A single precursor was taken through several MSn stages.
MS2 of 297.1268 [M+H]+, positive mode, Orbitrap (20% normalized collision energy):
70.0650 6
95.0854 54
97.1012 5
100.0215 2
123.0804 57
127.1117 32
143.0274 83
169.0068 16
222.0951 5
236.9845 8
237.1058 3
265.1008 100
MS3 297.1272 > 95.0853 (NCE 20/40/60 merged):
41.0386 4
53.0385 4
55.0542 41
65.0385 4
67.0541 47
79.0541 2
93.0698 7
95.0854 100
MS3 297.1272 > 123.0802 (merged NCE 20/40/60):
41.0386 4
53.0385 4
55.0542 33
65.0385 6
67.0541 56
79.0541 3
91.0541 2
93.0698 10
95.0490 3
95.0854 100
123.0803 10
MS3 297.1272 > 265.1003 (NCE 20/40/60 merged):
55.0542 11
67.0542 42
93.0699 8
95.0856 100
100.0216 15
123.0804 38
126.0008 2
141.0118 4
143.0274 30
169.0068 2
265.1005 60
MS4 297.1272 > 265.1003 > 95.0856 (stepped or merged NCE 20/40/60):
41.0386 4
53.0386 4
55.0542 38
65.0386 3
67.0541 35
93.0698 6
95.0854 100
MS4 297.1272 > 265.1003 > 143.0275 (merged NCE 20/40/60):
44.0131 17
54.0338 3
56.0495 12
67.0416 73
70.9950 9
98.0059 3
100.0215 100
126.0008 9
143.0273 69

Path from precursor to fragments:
C14H21N2O3S+ -(C7H10N2O3S)-> C7H11+
C14H21N2O3S+ -(C6H10N2O2S)-> C8H11O+
C14H21N2O3S+ -(CH4O)-> C13H17N2O2S+ -(C6H6N2O2S)-> C7H11+
C14H21N2O3S+ -(CH4O)-> C13H17N2O2S+ -(C8H10O)-> C5H7N2OS+
Formula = C14H20N2O3S
Smiles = COC1(C(=O)Nc2csc(C(N)=O)c2)CCCCCC1
